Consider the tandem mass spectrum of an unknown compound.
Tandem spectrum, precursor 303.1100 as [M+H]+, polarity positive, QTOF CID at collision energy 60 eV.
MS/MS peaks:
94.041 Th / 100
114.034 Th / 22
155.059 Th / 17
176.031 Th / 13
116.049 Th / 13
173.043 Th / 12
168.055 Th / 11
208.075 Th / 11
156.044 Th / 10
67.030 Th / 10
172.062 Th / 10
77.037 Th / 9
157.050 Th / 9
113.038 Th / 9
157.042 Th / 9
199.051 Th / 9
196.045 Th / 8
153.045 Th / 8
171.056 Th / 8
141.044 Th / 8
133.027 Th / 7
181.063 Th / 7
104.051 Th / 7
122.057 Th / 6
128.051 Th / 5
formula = C14H14N4O4
groups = carboxylic acid; amide; methoxy; aniline nitrogen; benzene ring
smiles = COCc1cc(NC(=O)c2nccnc2N)cc(C(=O)O)c1
